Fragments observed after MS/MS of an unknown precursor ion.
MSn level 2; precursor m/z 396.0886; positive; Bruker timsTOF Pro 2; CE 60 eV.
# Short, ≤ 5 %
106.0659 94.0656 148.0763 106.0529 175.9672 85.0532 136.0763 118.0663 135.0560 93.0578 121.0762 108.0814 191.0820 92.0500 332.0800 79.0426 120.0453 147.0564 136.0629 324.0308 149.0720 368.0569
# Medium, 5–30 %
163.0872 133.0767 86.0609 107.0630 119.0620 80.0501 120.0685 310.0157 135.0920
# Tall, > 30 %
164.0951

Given [M+H]+, one obtains M = 396.0886 - 1.0073 = 395.0813 Da.
Neutral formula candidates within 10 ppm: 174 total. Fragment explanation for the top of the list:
C12H17N3O12 +0.3 ppm, 99%
C10H19ClN9O2PS +1.2 ppm, 99%
C18H19Cl2N3O3 +2.5 ppm, 100%
C18H19Cl2N3O3 and C12H17N3O12 explain the fragments about equally well. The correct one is C18H19Cl2N3O3 (+2.5 ppm, RDBE 10).
Fragment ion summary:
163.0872 C9H11N2O+, loss of C9H9Cl2NO2
133.0767 C8H9N2+, loss of C10H11Cl2NO3
120.0685 C7H8N2+, loss of C11H12Cl2NO3
86.0609 C4H8NO+, loss of C14H12Cl2N2O2
80.0501 C5H6N+, loss of C13H14Cl2N2O3
Solution: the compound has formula C18H19Cl2N3O3 and SMILES CCOc1c(Cl)cc(NC(=O)c2cncc(N3CCOCC3)c2)cc1Cl.
